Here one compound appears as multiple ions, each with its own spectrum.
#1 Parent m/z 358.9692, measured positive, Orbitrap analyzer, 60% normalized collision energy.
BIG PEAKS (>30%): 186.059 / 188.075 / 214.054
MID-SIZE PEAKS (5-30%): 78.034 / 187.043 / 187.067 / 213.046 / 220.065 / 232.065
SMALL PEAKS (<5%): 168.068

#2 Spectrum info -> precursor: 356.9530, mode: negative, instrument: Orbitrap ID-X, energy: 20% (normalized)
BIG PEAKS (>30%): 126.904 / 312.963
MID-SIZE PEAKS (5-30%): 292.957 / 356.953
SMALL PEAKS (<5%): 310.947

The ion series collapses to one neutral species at 357.9619 from 358.9692 as [M+H]+; 357.9603 from 356.9530 as [M-H]-.
From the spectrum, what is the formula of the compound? C12H8FIN2O2. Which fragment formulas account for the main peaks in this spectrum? from the [M+H]+ precursor, 214.054 C12H7FN2O+, 188.075 C11H9FN2+, 187.067 C11H8FN2+, 186.059 C11H7FN2+, 78.034 C5H4N+. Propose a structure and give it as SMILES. O=C(O)c1ccncc1Nc1ccc(I)cc1F.
